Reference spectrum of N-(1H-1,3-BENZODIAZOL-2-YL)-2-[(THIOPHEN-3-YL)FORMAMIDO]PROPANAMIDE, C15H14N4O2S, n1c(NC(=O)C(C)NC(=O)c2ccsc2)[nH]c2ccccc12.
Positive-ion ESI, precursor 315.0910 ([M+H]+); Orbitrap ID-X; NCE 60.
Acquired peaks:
m=92.049 i=3;
m=110.990 i=82;
m=134.071 i=100;
m=160.087 i=5
